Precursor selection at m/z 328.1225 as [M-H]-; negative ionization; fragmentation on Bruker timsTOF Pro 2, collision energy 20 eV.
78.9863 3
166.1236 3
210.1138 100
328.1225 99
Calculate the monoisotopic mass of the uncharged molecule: 329.1297. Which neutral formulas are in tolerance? C15H23NO5S (+0.3 ppm), C13H20ClF4N3 (+4.8 ppm), C12H22ClF2N3O3 (-6.1 ppm), C13H26ClFNO3P (-7.6 ppm), C12H27NO5S2 (-10.0 ppm); 45 CHNOPSFCl formulas within 10 ppm. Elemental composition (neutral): C15H23NO5S. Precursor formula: C15H22NO5S-. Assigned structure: C=CCN(C(=O)C1CCC(C(=O)O)CC1)C1CCS(=O)(=O)C1.
